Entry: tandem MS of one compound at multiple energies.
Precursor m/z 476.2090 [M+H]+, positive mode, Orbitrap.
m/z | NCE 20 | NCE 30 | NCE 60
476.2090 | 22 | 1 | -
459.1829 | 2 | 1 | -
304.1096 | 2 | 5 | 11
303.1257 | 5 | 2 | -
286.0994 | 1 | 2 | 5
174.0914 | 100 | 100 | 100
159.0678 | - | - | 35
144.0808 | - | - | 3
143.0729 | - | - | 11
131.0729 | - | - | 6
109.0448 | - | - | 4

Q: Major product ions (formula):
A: 174.0914 C11H12NO+
Q: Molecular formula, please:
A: C26H26FN5O3
Q: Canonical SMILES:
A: COc1ccc2[nH]cc(CCNC(=O)c3cc4n(n3)CCCN(Cc3ccc(F)cc3)C4=O)c2c1
